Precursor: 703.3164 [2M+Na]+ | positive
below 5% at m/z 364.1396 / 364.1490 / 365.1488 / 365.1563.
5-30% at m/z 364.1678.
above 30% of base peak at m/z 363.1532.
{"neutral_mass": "340.1648", "formula": "C17H20N6O2", "instrument": "Bruker timsTOF Pro 2", "collision_energy": "20 eV", "ccs": "257.8"}
